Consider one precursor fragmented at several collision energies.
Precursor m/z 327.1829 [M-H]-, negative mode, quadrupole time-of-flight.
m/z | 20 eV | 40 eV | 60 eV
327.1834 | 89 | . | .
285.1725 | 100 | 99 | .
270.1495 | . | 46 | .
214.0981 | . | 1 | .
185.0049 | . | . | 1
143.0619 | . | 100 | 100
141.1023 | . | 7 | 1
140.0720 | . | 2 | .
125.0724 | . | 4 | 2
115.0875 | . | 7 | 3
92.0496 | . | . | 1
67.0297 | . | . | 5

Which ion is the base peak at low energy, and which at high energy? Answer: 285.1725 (C16H21N4O-) and 143.0619 (C9H7N2-), respectively.
- MS2 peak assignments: 285.1725 C16H21N4O-; 143.0619 C9H7N2-
- Proposed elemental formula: C18H24N4O2
- Give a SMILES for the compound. CC(=O)NC(C(=O)NC(C)c1ccc(-n2ccnc2)cc1)C(C)C
- Can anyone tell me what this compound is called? 2-acetamido-N-[(1S)-1-[4-(1H-imidazol-1-yl)phenyl]ethyl]-3-methylbutanamide
